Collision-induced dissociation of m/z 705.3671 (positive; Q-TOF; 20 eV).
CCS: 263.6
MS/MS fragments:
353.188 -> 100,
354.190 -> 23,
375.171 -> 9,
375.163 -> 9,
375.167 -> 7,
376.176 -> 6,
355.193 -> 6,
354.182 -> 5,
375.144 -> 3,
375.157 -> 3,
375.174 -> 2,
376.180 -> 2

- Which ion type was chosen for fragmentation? [2M+H]+
- Empirical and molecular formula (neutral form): C21H24N2O3
- Can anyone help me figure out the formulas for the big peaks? 353.188 C21H25N2O3+
- Top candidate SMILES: COc1ccccc1CC(=O)NCc1cccc(NC(=O)C2CCC2)c1
